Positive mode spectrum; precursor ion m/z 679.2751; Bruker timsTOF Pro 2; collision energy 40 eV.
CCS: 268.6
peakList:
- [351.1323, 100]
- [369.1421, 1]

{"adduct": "[2M+Na]+", "formula": "C18H20N2O4"}
